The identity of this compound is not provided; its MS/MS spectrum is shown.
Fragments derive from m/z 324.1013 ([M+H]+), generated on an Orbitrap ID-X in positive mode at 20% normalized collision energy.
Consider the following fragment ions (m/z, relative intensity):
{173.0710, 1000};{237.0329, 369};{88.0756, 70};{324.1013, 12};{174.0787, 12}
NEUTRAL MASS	323.0940
PRECURSOR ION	C14H18N3O4S+
FRAGMENTS	237.0329 C10H9N2O3S+, 173.0710 C10H9N2O+, 88.0756 C4H10NO+
NEUTRAL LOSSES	C4H9NO (morpholine) to 237.0329
FORMULA	C14H17N3O4S
RDBE	8
GROUPS	methoxy, aniline nitrogen, sulfonamide, benzene ring, pyridine, morpholine
SMILES	COc1ccc2cccc(NS(=O)(=O)N3CCOCC3)c2n1
